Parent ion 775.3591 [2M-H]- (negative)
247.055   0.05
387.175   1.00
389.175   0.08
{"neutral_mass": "388.1821", "formula": "C21H28N2O3S", "rdbe": "9", "smiles": "CCOC1CC(N(C)C(=O)c2ccc3c(c2)NC(=O)CS3)C12CCCCC2", "name": "N-{3-ethoxyspiro[3.5]nonan-1-yl}-N-methyl-3-oxo-3,4-dihydro-2H-1,4-benzothiazine-6-carboxamide", "instrument": "Bruker timsTOF Pro 2", "collision_energy": "20/40/60 eV combined", "ccs": "272.7"}
